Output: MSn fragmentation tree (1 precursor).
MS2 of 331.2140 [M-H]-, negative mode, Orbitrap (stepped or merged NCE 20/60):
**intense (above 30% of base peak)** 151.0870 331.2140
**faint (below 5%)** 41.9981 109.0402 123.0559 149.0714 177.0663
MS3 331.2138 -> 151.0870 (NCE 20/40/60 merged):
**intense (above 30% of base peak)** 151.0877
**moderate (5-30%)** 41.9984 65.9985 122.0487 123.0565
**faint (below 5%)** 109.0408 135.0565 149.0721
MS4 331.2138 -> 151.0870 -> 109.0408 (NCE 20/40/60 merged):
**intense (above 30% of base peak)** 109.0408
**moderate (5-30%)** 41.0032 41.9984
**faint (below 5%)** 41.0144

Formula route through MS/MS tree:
C18H27N4O2- -(C10H16N2O)-> C8H11N2O- -(C3H6)-> C5H5N2O-
1. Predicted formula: C18H28N4O2
2. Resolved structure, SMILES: Cc1nc(C(C)C)[nH]c(=O)c1C(=O)NC1C2CCCC1CC(N)C2
